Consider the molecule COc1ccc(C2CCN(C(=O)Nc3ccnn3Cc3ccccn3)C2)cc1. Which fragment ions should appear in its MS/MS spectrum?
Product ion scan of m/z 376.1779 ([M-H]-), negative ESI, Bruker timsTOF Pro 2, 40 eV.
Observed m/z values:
81.033 [4] C5H5O-
94.041 [4] C4H4N3-
107.013 [14]
108.020 [41] C4H2N3O-
119.050 [41] C8H7O-
132.057 [5]
171.057 [5] C10H7N2O-
171.068 [12] C9H7N4-
172.051 [6] C9H6N3O-
173.084 [31] C9H9N4-
188.072 [39] C11H10NO2-
199.063 [83] C10H7N4O-
229.086 [4]
244.110 [100]
297.135 [9] C16H17N4O2-
376.178 [48] C21H22N5O2-
